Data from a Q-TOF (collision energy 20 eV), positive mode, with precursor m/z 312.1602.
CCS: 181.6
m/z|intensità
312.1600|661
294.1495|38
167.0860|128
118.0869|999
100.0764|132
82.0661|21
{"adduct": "[M+H]+", "formula": "C19H21NO3", "smiles": "O=C(Cc1ccc(-c2ccccc2)cc1)N1CC(O)CC1CO", "name": "2-{[1,1'-biphenyl]-4-yl}-1-[(2S,4R)-4-hydroxy-2-(hydroxymethyl)pyrrolidin-1-yl]ethan-1-one"}
